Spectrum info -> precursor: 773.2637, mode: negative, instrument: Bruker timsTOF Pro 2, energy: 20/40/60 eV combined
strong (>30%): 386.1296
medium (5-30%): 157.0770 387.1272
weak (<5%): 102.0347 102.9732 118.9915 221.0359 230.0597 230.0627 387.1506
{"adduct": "[2M-H]-", "formula": "C18H21N5O3S", "fragments": "157.0770 C10H9N2-", "smiles": "Cn1cc(C2OCCC2NS(=O)(=O)c2cnn(Cc3ccccc3)c2)cn1"}
